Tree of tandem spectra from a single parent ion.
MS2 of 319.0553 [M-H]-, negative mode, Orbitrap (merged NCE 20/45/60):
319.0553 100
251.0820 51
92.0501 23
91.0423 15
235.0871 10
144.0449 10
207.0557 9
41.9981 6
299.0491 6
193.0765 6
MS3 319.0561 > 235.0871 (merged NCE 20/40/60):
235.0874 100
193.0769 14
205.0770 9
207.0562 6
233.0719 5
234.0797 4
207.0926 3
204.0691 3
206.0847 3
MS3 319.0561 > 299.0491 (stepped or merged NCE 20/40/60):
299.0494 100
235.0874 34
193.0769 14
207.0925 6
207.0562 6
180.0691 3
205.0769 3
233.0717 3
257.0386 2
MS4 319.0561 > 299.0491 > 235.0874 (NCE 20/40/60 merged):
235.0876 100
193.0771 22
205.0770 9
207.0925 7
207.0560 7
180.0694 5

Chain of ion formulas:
C15H12FN2O3S- -(FH)-> C15H11N2O3S-
- Suggest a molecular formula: C15H13FN2O3S
- Structure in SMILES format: O=C1CCc2cc(S(=O)(=O)Nc3ccccc3)c(F)cc2N1
